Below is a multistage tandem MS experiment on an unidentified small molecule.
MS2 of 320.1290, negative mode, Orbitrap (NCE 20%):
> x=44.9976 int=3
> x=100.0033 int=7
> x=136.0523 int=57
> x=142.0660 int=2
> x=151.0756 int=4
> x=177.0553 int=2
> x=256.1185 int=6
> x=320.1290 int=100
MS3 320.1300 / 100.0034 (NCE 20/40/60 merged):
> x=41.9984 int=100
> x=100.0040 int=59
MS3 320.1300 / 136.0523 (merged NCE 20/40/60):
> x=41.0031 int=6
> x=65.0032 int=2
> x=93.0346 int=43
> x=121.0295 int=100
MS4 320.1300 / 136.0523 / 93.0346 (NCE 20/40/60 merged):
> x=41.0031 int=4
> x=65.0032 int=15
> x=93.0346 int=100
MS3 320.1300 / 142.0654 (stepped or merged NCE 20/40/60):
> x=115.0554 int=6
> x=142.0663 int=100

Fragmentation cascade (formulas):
C20H18NO3-, minus C12H10NO gives C8H8O2-, minus C2H3O gives C6H5O-
C20H18NO3-, minus C10H10O3 gives C10H8N-
Fragmented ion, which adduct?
[M-H]-
Formula:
C20H19NO3
Resolved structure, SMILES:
COc1ccc(CC(=O)Nc2cccc3ccccc23)cc1OC
